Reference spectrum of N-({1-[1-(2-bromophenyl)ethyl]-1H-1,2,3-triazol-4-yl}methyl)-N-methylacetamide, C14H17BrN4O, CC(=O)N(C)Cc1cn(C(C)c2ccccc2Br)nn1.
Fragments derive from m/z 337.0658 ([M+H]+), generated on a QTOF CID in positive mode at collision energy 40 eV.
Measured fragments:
m/z|intensità|assegnazione
182.9812|37|C8H8Br+
156.0807|4|
155.0939|3|C6H11N4O+
113.0827|62|C4H9N4+
104.0626|100|C8H8+
103.0548|19|C8H7+
85.0765|4|
82.0398|5|C3H4N3+
78.0463|5|C6H6+
77.0389|3|C6H5+
74.0601|2|C3H8NO+
68.0492|2|C4H6N+
